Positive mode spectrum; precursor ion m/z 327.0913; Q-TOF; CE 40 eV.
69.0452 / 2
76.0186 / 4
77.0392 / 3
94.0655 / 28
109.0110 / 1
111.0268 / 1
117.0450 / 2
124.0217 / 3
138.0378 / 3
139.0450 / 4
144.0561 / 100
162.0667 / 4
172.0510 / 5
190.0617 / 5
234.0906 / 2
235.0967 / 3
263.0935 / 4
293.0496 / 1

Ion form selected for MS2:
[M+H]+
Possible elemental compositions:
C16H14N4O2S (+0.8 ppm), C11H17F2N2O5P (-0.9 ppm), C15H19ClN2O2S (-4.8 ppm), C8H13ClF2N8O2 (+6.8 ppm); 80 CHNOPSFCl formulas within 10 ppm
Top-ranked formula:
C16H14N4O2S
Assign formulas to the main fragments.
263.0935 C15H11N4O+; 172.0510 C9H6N3O+; 144.0561 C8H6N3+; 94.0655 C6H8N+; 76.0186 C5H2N+
Can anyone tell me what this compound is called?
N-(2-methanesulfinylphenyl)-4-(1H-pyrazol-1-yl)pyridine-2-carboxamide
Structure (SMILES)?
CS(=O)c1ccccc1NC(=O)c1cc(-n2cccn2)ccn1
